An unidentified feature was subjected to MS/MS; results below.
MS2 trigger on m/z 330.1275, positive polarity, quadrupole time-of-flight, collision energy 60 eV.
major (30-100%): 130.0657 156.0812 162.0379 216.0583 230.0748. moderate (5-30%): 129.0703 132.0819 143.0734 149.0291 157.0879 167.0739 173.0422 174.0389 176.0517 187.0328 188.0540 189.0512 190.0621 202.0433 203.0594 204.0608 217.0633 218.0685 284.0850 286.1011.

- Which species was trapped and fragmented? [M+H]+
- The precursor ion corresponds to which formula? C17H20N3O2S+
- Write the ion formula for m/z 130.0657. C9H8N+
- Anyone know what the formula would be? C17H19N3O2S
- Annotated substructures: lactam, aniline nitrogen, benzene ring, morpholine, thiazole
- Compound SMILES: O=C1CCCc2cc(-c3csc(N4CCOCC4)n3)ccc2N1
- What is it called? 7-[2-(morpholin-4-yl)-1,3-thiazol-4-yl]-2,3,4,5-tetrahydro-1H-1-benzazepin-2-one
